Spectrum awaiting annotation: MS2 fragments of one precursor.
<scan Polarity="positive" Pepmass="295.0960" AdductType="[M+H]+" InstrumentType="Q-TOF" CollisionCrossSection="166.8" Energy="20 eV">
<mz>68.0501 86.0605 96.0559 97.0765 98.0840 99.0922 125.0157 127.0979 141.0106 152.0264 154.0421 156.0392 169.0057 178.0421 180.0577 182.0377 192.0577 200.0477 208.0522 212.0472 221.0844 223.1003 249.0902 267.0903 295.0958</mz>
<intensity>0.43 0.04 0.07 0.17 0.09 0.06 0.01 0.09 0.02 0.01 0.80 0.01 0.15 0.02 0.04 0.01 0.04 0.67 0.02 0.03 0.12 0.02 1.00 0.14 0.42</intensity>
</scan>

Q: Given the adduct [M+H]+, what is the neutral mass? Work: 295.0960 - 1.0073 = 294.0887 Da.
Of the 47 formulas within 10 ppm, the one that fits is C13H15ClN4O2 (+1.3 ppm, RDBE 8).
Fragments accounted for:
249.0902 C12H14ClN4+, loss of formic acid (or H2O + CO) (CH2O2)
200.0477 C9H11ClNO2+, loss of C4H5N3
169.0057 C8H6ClO2+, loss of C5H10N4
154.0421 C8H9ClN+, loss of C5H7N3O2
127.0979 C5H11N4+, loss of C8H5ClO2
96.0559 C4H6N3+, loss of C9H10ClNO2
68.0501 C4H6N+, loss of C9H10ClN3O2
Product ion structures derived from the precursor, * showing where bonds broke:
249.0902 *C(c1cccc(Cl)c1)N(C)Cc1cn(C)nn1
200.0477 *N(C)C(C(=O)O)c1cccc(Cl)c1
169.0057 *C(C(=O)O)c1cccc(Cl)c1
154.0421 *C(c1cccc(Cl)c1)N(*)C
So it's CN(Cc1cn(C)nn1)C(C(=O)O)c1cccc(Cl)c1, which fits C13H15ClN4O2.
